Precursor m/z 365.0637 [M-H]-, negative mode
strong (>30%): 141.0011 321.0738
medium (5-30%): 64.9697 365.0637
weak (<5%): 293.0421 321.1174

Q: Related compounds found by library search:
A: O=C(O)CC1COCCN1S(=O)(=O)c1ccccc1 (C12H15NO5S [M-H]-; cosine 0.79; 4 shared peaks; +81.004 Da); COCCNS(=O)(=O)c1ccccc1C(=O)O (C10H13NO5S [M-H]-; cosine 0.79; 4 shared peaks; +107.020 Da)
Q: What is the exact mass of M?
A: 366.0708
Q: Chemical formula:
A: C16H18N2O4S2
Q: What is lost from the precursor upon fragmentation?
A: CO2 (carbon dioxide) to 321.0738
Q: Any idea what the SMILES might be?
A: O=C(O)C(c1ccsc1)N1CCN(S(=O)(=O)c2ccccc2)CC1
Q: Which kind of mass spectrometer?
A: Orbitrap ID-X
Q: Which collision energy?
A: 15% (normalized)
